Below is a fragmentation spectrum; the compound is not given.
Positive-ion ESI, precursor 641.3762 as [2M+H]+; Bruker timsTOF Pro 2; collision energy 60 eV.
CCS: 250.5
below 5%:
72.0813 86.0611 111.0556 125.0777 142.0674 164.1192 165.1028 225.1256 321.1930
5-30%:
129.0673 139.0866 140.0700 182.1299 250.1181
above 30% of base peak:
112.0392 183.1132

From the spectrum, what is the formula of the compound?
C16H24N4O3
Structure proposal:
Cc1n[nH]c(C)c1C1COCCN1C(=O)CC(=O)NCC1CC1
